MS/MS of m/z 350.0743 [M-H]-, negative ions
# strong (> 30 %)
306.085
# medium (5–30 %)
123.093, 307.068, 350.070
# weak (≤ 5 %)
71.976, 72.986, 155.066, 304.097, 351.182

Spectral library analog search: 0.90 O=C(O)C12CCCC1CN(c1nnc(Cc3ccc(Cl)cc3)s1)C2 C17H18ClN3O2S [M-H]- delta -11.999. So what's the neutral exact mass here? 351.0808. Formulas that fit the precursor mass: C9H18ClN9S2 (+0.2 ppm), C16H18ClN3O2S (+2.1 ppm), C15H20Cl2FNO3 (+3.3 ppm), C12H16F2N3O5P (+5.7 ppm), C9H15ClFN9OS (+6.5 ppm); 105 CHNOPSFCl formulas within 10 ppm. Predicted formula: C16H18ClN3O2S. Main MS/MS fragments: 306.085 C15H17ClN3S-. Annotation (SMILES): CC1CC(C(=O)O)CN(c2nnc(Cc3ccc(Cl)cc3)s2)C1. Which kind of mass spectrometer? Bruker timsTOF Pro 2. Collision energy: 20/40/60 eV combined. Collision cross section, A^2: 209.3.
